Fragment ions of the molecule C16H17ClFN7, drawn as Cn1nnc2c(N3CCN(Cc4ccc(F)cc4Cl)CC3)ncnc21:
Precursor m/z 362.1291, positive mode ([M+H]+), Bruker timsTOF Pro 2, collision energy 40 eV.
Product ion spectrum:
107.029 20
134.059 78
143.006 999
149.082 44
177.088 56
CCS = 185.1
